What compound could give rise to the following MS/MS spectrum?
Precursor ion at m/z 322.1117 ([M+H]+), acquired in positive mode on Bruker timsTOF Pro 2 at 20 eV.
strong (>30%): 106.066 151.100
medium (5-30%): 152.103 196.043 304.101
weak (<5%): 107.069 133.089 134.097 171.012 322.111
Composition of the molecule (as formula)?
C16H19NO4S
Which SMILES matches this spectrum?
COc1ccccc1S(=O)(=O)N(CC(C)O)c1ccccc1
